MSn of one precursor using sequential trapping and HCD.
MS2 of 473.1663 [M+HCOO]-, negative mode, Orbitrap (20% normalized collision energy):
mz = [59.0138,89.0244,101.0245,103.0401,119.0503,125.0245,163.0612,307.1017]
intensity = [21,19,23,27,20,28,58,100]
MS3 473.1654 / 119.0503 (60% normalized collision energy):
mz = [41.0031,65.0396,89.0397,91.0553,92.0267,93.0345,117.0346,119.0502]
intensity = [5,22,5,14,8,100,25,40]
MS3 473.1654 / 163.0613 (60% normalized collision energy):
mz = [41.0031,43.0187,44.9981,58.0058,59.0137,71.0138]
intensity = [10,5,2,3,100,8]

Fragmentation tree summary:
C21H29O12-, minus C13H22O11 gives C8H7O-
C21H29O12-, minus C15H18O7 gives C6H11O5-
{"formula": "C20H28O10", "smiles": "C=Cc1ccc(OC2OC(COC3OC(C)C(O)C(O)C3O)C(O)C(O)C2O)cc1"}
